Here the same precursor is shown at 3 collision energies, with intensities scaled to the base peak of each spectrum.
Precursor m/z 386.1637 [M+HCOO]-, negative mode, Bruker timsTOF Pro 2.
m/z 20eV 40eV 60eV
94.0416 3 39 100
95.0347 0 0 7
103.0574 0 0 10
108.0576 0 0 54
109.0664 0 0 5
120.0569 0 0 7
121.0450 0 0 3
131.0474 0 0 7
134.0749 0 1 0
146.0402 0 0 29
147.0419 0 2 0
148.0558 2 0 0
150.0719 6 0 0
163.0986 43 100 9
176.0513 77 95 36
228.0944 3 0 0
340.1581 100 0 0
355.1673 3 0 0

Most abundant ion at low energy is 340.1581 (C18H19FN5O-); at high energy it is 94.0416 (C4H4N3-).
FRAGMENTS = 340.1581 C18H19FN5O-; 176.0513 C10H7FNO-; 163.0986 C8H11N4-; 146.0402 C9H5FN-; 94.0416 C4H4N3-
FORMULA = C18H20FN5O
SMILES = O=C(NC1CC1c1ccc(F)cc1)N1CCN(c2cnccn2)CC1
NAME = N-[(1R,2S)-2-(4-fluorophenyl)cyclopropyl]-4-(pyrazin-2-yl)piperazine-1-carboxamide
